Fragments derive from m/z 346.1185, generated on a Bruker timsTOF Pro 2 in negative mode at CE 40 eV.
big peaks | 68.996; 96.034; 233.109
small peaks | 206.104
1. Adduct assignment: [M-H]-
2. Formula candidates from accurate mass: C15H17F4N3O2 (+0.2 ppm), C17H27Cl2NS (+4.8 ppm), C10H18FN9O2S (-8.8 ppm); 71 CHNOPSFCl formulas within 10 ppm
3. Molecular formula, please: C15H17F4N3O2
4. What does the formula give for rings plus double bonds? 7
5. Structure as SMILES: NC(=O)CN1CCC(c2ccc(F)cc2)C(NC(=O)C(F)(F)F)C1
